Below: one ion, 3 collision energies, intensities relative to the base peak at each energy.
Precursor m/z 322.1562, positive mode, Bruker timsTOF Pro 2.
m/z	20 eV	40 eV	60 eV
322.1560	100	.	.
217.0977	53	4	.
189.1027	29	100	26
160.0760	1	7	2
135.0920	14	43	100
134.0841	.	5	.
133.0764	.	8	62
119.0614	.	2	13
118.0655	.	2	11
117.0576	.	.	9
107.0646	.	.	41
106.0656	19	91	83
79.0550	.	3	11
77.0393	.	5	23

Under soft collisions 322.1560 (C19H20N3O2+) leads; under hard collisions 135.0920 (C8H11N2+) leads.
Adduct	[M+H]+
Fragments	217.0977 C12H13N2O2+, 189.1027 C11H13N2O+, 135.0920 C8H11N2+, 133.0764 C8H9N2+, 119.0614 C7H7N2+, 118.0655 C8H8N+, 106.0656 C7H8N+, 79.0550 C6H7+
Formula	C19H19N3O2
Smiles	O=C1CC(C(=O)N2CCCc3ncccc32)CN1c1ccccc1
Name	1-phenyl-4-(1,2,3,4-tetrahydro-1,5-naphthyridine-1-carbonyl)pyrrolidin-2-one
